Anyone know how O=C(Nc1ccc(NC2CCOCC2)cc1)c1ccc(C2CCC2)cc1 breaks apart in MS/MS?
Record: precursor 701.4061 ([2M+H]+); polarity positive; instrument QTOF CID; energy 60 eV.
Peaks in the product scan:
121.0764 3 C7H9N2+
159.0813 9 C11H11O+
239.1184 13 C15H15N2O+
267.1495 100 C17H19N2O+
279.1503 6 C18H19N2O+
323.1746 3 C20H23N2O2+
351.2073 27 C22H27N2O2+
Collision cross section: 296.2
